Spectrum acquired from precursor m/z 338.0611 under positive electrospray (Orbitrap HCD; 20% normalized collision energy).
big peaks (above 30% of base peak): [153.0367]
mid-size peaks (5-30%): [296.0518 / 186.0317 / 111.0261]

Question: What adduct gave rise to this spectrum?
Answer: [M+H]+
Question: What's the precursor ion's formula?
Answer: C16H17ClNO3S+
Question: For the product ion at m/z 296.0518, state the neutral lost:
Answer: C2H2O
Question: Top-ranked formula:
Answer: C16H16ClNO3S
Question: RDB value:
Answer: 9
Question: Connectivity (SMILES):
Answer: O=C(C)c1ccc(CCNC(=O)COc2ccc(Cl)cc2)s1
